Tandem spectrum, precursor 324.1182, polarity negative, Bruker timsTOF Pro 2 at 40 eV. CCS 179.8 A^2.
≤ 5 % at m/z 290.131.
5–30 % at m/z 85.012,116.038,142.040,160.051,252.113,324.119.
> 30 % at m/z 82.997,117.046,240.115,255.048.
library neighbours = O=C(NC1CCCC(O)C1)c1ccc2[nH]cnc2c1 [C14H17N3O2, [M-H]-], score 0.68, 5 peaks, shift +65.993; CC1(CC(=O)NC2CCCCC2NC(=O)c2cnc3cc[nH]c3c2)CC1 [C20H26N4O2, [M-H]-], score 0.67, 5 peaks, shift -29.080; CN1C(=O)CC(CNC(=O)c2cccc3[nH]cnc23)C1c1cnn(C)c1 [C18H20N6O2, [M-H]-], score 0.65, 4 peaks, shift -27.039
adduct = [M-H]-
neutral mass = 325.1249
candidate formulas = C18H19N3OS (+1.8 ppm), C16H21FNO3P (+3.6 ppm), C19H20NO2P (+7.1 ppm); 47 CHNOPSFCl formulas within 10 ppm
formula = C18H19N3OS
smiles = O=C(NC(c1cccs1)C1CCCC1)c1cccc2cn[nH]c12
name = N-[cyclopentyl(thiophen-2-yl)methyl]-1H-indazole-7-carboxamide
